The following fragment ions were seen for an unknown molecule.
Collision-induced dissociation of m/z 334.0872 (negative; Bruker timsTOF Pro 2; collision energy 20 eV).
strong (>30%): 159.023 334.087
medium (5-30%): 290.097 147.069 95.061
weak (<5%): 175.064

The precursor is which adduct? [M-H]-. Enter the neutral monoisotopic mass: 335.0940. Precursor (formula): C15H16N3O4S-. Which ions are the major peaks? 290.097 C14H16N3O2S-, 159.023 C5H7N2O2S-, 147.069 C9H9NO-, 95.061 C5H7N2-. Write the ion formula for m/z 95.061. C5H7N2-. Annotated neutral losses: CO2 (carbon dioxide) to 290.097. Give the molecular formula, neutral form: C15H17N3O4S. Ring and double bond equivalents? 9. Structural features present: carboxylic acid, aniline nitrogen, sulfonamide, benzene ring, pyrazole. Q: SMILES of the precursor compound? Cc1cnn(C)c1S(=O)(=O)N1CCCc2c(C(=O)O)cccc21.
